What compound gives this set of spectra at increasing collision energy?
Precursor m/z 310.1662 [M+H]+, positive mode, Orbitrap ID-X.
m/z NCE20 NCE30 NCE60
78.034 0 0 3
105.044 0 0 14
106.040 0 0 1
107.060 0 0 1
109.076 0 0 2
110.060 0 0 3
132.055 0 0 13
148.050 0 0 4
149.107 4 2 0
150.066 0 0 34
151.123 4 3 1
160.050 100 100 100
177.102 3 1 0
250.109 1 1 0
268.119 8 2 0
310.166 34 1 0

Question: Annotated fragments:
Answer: 160.050 C8H6N3O+, 132.055 C7H6N3+, 105.044 C6H5N2+
Question: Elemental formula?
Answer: C17H19N5O
Question: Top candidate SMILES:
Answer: Cc1[nH]nc2ncc(C(=O)N(Cc3ccccn3)C(C)C)cc12
